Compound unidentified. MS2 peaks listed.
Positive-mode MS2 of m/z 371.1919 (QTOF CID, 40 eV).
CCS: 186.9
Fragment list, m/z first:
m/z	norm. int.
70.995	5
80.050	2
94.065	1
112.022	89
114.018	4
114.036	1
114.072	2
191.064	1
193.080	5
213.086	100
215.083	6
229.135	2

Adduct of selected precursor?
[M+H]+
Top-ranked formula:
C17H27FN4O2S
Groups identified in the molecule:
amide; tertiary amine; morpholine; pyrrolidine; thiazole
Best-matching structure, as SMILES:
Cc1nc(CN2CC(F)CC2CN(C)CC(=O)N2CCOCC2)cs1
